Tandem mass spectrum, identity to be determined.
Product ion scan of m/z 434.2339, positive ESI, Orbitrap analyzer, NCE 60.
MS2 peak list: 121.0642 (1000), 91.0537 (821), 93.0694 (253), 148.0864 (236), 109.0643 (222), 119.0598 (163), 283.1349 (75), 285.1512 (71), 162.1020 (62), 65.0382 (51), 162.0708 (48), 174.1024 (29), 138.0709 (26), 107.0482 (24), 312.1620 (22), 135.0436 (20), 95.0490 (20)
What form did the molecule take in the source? [M+H]+. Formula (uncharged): C25H28FN5O. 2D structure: COc1ccccc1CN1CCc2nc(N3CCN(c4ccccc4F)CC3)ncc2C1. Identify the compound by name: 1-(2-FLUOROPHENYL)-4-{6-[(2-METHOXYPHENYL)METHYL]-5H,6H,7H,8H-PYRIDO[4,3-D]PYRIMIDIN-2-YL}PIPERAZINE.
